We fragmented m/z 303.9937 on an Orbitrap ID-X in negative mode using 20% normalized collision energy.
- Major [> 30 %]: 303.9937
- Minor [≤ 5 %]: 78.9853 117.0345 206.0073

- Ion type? [M-H]-
- Formulas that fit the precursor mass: C15H9Cl2NO2 (-0.2 ppm), C13H5ClFN3O3 (+2.1 ppm), C7H9F2NO8S (-2.4 ppm), C11H10ClFNO4P (-3.4 ppm); 29 CHNOPSFCl formulas within 5 ppm
- State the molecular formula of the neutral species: C15H9Cl2NO2
- What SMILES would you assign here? O=c1cc(Nc2cc(Cl)cc(Cl)c2)c2ccccc2o1
